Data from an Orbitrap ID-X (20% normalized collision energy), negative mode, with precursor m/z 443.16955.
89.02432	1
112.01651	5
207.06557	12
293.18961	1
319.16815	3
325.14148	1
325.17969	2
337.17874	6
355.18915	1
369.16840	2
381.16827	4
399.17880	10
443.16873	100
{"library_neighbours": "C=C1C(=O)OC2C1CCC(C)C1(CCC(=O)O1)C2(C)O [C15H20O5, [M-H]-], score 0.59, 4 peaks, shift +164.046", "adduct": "[M-H]-", "neutral_mass": "444.1784", "formula": "C24H28O8", "fragments": "399.17880 C23H27O6-; 337.17874 C22H25O3-; 207.06557 C11H11O4-", "neutral_losses": "CO2 (carbon dioxide) to 399.17880", "class": "Organoheterocyclic compounds / Furopyrans", "name": "Purpurogenolide E", "smiles": "CC1OC2OC(=O)C3(C)CC4=C(CO)C5=C(CC(=O)C4(C)C(C1=O)C23)C(C)(C)OC(=O)C5"}
